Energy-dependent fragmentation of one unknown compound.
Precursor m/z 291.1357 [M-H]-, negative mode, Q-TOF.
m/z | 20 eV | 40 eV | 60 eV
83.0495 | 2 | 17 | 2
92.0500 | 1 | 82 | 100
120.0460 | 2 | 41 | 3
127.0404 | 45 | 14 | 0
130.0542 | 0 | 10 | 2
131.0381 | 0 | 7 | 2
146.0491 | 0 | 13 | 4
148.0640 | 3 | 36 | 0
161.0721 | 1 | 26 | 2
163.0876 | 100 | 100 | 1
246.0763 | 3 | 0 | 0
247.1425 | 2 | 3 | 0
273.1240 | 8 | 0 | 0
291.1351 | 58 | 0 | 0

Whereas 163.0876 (C9H11N2O-) is the most intense fragment under gentle conditions, 92.0500 (C6H6N-) prevails under harsh ones.
Q: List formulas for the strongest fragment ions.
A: 163.0876 C9H11N2O-; 161.0721 C9H9N2O-; 148.0640 C8H8N2O-; 146.0491 C8H6N2O-; 127.0404 C6H7O3-; 120.0460 C7H6NO-; 92.0500 C6H6N-; 83.0495 C5H7O-
Q: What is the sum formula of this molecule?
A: C15H20N2O4
Q: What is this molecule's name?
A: 3-{[2-(dimethylcarbamoyl)phenyl]carbamoyl}-2,2-dimethylpropanoic acid
Q: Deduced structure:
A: CN(C)C(=O)c1ccccc1NC(=O)CC(C)(C)C(=O)O
